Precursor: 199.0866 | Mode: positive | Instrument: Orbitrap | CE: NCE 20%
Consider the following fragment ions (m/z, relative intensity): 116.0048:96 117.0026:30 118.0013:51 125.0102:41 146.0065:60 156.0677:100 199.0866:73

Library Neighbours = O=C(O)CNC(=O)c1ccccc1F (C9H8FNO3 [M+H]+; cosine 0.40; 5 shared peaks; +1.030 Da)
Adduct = [M+H-H2O]+
Formula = C12H12N2O2
Fragments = 156.0677 C10H8N2+
Groups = carboxylic acid, benzene ring, pyrazole
Smiles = c1cc(-n2nc(C(=O)O)cc2C)ccc1C
